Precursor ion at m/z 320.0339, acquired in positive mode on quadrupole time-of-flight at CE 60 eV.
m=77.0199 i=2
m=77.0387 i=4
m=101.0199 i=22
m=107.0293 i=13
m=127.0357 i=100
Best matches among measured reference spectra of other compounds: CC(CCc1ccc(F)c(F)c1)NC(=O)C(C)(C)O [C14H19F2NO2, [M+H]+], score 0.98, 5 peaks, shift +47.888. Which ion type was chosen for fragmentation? [M+H]+. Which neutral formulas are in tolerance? C8H8Cl2FN9 (+0.8 ppm), C11H11F2N3O2S2 (+1.7 ppm), C6H12ClF2N7S2 (+4.4 ppm), C10H13N3O5S2 (-9.5 ppm); 76 CHNOPSFCl formulas within 10 ppm. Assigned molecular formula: C11H11F2N3O2S2. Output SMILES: CN(Cc1ccc(F)c(F)c1)c1ncc(S(N)(=O)=O)s1. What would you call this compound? 2-{[(3,4-difluorophenyl)methyl](methyl)amino}-1,3-thiazole-5-sulfonamide.
